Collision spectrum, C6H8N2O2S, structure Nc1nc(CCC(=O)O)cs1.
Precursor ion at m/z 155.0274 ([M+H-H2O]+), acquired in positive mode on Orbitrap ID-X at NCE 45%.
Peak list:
42.0336:2 43.0289:2 44.9792:12 69.0444:8 70.9946:25 85.0103:28 86.0055:10[C3H4NS+] 100.0212:8[C4H6NS+] 113.0164:100[C4H5N2S+] 127.0320:41[C5H7N2S+] 155.0270:8[C6H7N2OS+]
